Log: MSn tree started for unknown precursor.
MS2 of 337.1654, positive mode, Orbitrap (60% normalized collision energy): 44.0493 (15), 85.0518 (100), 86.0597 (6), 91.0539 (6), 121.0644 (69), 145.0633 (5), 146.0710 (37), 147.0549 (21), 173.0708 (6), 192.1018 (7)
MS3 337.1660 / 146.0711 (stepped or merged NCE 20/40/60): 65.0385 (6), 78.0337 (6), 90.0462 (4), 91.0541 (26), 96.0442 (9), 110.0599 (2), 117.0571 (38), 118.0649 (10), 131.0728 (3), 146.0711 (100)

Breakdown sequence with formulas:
C19H21N4O2+, minus C11H13NO2 gives C8H8N3+
1. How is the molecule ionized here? [M+H]+
2. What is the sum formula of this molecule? C19H20N4O2
3. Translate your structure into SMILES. Cc1ccccc1OCC(=O)NCCn1ccc(-c2ccccn2)n1
